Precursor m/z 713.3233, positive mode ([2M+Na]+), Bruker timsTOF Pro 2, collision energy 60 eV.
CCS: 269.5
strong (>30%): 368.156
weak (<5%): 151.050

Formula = C16H22F3N3O2
Smiles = O=C(c1cc2n(n1)CCCO2)N(CCC(F)(F)F)C1CCCCC1
